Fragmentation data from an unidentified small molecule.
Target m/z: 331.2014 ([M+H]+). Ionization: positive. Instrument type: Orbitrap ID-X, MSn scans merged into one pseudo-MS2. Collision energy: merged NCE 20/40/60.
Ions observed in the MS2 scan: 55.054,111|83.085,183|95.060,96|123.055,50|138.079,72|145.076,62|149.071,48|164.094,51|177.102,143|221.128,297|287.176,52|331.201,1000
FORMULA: C19H26N2O3
SMILES: COc1cc(NC(=O)C2CCCCC2)ccc1N1CCCCC1=O
